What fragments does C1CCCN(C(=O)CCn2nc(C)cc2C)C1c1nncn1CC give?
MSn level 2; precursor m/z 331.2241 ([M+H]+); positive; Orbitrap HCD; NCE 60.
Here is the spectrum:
	(55.018 13%) [C3H3O+]
	(84.080 26%) [C5H10N+]
	(97.076 100%) [C5H9N2+]
	(98.071 32%) [C4H8N3+]
	(109.076 3%) [C6H9N2+]
	(138.091 5%) [C8H12NO+]
	(151.087 28%) [C8H11N2O+]
